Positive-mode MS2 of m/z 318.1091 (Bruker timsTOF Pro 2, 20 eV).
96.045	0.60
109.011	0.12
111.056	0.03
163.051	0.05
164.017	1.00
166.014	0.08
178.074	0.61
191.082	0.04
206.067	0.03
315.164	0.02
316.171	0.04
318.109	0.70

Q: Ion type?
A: [M+H]+
Q: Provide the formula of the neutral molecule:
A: C15H15N3O5
Q: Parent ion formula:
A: C15H16N3O5+
Q: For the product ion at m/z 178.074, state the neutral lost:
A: C6H6NO3
Q: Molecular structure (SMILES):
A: COc1ccc(-c2noc(=O)n2Cc2cc(C)no2)cc1OC
Q: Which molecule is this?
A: 3-(3,4-dimethoxyphenyl)-4-[(3-methyl-1,2-oxazol-5-yl)methyl]-4,5-dihydro-1,2,4-oxadiazol-5-one
